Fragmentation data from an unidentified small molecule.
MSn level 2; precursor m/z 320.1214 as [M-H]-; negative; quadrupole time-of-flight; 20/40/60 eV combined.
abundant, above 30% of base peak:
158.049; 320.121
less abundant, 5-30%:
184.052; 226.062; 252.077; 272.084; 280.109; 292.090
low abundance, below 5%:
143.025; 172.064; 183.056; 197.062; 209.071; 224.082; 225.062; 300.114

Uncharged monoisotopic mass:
321.1289
Identify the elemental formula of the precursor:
C16H16F2N3O2-
Annotate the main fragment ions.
292.090 C14H12F2N3O2-; 252.077 C14H10N3O2-; 158.049 C9H6N2O-
Assign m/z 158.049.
C9H6N2O-
Mass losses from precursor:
C2H4 (ethylene) to 292.090
What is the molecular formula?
C16H17F2N3O2
RDBE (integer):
9
Substructures:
amide, benzene ring, pyrimidine
Proposed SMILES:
Cc1nc2cc(C(=O)N(CC(F)F)C3CCC3)ccc2c(=O)[nH]1
